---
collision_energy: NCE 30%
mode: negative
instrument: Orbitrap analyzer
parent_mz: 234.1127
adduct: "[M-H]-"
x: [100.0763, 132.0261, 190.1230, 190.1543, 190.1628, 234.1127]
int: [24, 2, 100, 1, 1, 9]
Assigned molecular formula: C13H17NO3. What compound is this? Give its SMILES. CC(C)(C)C(=O)NCc1ccc(C(=O)O)cc1. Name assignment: 4-[(2,2-DIMETHYLPROPANAMIDO)METHYL]BENZOIC ACID.
